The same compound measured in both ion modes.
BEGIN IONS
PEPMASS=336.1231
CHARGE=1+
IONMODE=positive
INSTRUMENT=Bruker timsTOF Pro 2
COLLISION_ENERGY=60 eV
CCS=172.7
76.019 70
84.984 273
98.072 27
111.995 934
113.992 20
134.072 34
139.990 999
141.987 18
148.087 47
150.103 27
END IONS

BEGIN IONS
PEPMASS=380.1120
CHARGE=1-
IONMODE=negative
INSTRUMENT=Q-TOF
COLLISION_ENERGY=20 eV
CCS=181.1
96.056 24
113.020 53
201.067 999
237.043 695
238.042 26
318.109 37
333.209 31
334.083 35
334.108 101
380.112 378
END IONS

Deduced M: 335.1158 from 336.1231 as [M+H]+, 335.1138 from 380.1120 as [M+HCOO]-.
formula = C15H18ClN5O2
fragments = from the [M+HCOO]- precursor, 334.108 C15H17ClN5O2-; 318.109 C15H17ClN5O-; 237.043 C11H10ClN2O2-; 201.067 C11H9N2O2-
smiles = N1(C(=O)c2ccncc2Cl)CCCC(O)(Cc2nncn2C)C1
